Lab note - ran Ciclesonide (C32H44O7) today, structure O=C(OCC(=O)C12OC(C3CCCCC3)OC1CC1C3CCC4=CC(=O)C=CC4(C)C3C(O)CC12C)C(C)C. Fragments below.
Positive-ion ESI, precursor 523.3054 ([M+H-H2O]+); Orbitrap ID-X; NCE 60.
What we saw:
Ion m/z,norm. int. [%],annotation
121.064,34,C8H9O+
147.080,100,C10H11O+
171.080,41,C12H11O+
173.096,52,C12H13O+
